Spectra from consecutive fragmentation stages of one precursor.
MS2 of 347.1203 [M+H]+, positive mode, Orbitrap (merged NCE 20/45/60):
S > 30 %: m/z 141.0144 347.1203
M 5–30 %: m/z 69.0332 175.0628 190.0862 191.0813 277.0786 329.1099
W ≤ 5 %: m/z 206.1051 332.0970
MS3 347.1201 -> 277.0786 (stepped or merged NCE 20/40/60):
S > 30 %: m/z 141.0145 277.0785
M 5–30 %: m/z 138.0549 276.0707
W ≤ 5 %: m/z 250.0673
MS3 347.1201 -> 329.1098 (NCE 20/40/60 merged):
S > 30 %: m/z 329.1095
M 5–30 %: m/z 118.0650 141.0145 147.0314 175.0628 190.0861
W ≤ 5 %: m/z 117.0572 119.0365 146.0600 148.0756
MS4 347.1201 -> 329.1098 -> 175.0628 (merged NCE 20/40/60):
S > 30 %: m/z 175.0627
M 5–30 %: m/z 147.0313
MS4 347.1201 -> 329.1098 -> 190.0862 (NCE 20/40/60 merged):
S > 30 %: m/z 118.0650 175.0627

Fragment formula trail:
C18H17F2N2O3+ -(C4H6O)-> C14H11F2N2O2+
C18H17F2N2O3+ -(H2O)-> C18H15F2N2O2+ -(C8H6F2N)-> C10H9NO2+
C18H17F2N2O3+ -(H2O)-> C18H15F2N2O2+ -(C7H3F2N)-> C11H12NO2+
1. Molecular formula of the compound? C18H16F2N2O3
2. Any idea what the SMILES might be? COc1ccc(NC(=O)c2c(F)cccc2F)cc1N1CCCC1=O
